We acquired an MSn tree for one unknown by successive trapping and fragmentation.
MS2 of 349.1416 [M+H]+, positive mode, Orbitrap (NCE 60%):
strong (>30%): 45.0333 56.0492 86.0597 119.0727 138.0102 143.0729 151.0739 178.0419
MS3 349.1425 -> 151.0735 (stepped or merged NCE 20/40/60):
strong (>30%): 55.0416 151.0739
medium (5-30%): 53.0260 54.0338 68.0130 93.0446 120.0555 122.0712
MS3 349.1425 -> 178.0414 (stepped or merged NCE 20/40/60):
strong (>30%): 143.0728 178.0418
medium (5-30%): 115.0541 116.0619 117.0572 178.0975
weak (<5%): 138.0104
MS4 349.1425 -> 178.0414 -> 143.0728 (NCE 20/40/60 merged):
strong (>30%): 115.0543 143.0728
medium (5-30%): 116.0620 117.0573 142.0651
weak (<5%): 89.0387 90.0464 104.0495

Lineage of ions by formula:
C17H22ClN4O2+ -(C7H13N3O2)-> C10H9ClN+ -(Cl)-> C10H9N+
Question: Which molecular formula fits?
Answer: C17H21ClN4O2
Question: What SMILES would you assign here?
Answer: COCc1nc(OC)cc(N2CCN(c3cccc(Cl)c3)CC2)n1
